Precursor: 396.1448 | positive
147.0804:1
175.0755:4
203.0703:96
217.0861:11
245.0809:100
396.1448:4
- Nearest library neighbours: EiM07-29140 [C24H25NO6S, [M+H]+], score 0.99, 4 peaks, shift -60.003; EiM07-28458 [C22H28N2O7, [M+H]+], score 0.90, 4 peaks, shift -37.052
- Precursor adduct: [M+H]+
- Candidate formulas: C18H18ClN9 (+0.4 ppm), C22H21NO6 (+1.6 ppm), C15H19ClFN9O (-2.5 ppm), C17H23Cl2N7 (-4.2 ppm); 68 CHNOPSFCl formulas within 5 ppm
- Predicted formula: C22H21NO6
- Assigned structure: COc1ccc2c(C)c(CCC(=O)NC(C(=O)O)c3ccccc3)c(=O)oc2c1
- Which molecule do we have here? 2-[3-(7-METHOXY-4-METHYL-2-OXO-2H-CHROMEN-3-YL)PROPANAMIDO]-2-PHENYLACETIC ACID
- MS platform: Orbitrap ID-X
- Collision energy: NCE 15/20/60 merged
